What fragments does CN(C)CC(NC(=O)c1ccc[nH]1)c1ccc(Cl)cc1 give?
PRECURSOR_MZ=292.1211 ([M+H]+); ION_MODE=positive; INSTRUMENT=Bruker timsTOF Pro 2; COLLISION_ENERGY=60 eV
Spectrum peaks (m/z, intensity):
medium [5–30 %]	102.047 [C8H6+] 104.063 [C8H8+] 119.073 [C8H9N+] 131.074 [C9H9N+] 167.050
tall [> 30 %]	91.055 [C7H7+] 94.029 [C5H4NO+] 103.055 [C8H7+] 125.016 [C7H6Cl+] 132.081 [C9H10N+] 144.082 [C10H10N+] 146.097 [C10H12N+]
